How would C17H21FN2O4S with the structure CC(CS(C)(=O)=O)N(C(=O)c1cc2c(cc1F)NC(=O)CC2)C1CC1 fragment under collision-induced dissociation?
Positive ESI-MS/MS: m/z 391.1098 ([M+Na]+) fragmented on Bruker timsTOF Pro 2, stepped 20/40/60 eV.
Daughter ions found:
strong (>30%): 289.1338 [C16H18FN2O2+] 391.1106 [C17H21FN2NaO4S+]
medium (5-30%): 192.0447 233.0724 [C12H10FN2O2+]
weak (<5%): 119.0505 171.0531 178.0637 219.0931 [C12H12FN2O+] 311.1105 [C16H20FO3S+] 311.1216 [C15H20FN2O2S+]
